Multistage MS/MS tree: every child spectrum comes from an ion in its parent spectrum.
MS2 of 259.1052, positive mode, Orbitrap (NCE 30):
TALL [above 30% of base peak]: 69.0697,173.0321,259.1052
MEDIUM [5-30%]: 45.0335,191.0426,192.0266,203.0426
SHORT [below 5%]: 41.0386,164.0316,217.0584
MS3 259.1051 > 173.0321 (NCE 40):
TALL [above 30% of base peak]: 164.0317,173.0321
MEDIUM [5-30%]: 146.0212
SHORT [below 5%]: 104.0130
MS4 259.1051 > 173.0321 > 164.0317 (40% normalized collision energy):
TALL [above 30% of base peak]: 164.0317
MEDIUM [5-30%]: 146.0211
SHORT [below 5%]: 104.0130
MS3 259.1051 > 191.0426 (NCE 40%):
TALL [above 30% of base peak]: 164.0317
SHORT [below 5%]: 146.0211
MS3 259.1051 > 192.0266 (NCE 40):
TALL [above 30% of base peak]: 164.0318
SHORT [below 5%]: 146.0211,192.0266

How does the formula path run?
C12H14F3N2O+ -(C5H10O)-> C7H4F3N2+
C12H14F3N2O+ -(C5H8)-> C7H6F3N2O+
Determine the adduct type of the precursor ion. [M+H]+. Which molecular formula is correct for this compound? C12H13F3N2O. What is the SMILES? C(C)(C)C1COC(c2ccc(C(F)(F)F)cn2)=N1.
